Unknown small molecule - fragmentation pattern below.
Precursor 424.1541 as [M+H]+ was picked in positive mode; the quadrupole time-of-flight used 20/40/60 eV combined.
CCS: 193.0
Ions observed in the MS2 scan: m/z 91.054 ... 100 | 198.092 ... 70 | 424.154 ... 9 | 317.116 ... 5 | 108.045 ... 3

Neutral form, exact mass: 423.1462
Determine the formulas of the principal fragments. 198.092 C13H12NO+; 91.054 C7H7+
Deduce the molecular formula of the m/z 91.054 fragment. C7H7+
Formula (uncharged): C22H22ClN5O2
Degrees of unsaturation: 14
Best-matching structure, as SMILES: O=C(NCc1cccnc1OCc1ccccc1)c1nc(N2CCCC2)ncc1Cl
